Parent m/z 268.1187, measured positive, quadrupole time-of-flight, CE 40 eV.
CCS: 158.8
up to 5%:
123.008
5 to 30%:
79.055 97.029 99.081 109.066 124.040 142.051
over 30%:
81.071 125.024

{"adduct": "[M+H]+", "formula": "C13H17NO5", "smiles": "O=C(O)c1occc1CNC(=O)C1(O)CCCCC1", "name": "3-{[(1-hydroxycyclohexyl)formamido]methyl}furan-2-carboxylic acid"}
